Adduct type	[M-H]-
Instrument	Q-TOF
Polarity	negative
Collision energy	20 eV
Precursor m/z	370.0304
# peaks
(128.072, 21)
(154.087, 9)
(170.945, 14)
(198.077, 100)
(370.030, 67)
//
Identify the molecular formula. C15H18BrNO5. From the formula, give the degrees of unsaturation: 7. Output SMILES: O=C(NCC(Oc1ccc(Br)cc1)C(=O)O)C1CCOCC1.
